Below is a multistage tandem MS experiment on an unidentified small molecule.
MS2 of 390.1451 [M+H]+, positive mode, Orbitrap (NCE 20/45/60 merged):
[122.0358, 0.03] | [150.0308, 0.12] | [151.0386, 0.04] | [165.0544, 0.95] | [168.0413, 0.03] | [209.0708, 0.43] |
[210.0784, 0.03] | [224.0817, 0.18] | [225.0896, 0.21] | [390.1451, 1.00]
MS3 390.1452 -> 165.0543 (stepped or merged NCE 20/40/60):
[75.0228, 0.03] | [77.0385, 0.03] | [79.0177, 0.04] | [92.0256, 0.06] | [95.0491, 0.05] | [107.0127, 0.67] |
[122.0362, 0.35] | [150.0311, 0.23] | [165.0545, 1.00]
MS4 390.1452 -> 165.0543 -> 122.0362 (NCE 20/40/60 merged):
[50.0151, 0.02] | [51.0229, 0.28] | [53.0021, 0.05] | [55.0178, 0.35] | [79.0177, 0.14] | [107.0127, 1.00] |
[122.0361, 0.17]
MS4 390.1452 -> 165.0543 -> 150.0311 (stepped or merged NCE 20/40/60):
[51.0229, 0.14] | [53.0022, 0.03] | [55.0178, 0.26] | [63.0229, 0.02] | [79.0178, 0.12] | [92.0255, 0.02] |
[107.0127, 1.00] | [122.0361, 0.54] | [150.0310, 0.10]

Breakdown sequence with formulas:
C22H20N3O4+ -(C13H11N3O)-> C9H9O3+ -(C2H3O)-> C7H6O2+
C22H20N3O4+ -(C13H11N3O)-> C9H9O3+ -(CH3)-> C8H6O3+
Assigned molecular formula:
C22H19N3O4
Annotation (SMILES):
COc1cccc(OC)c1C(=O)NCc1ccc(-c2nc3ncccc3o2)cc1
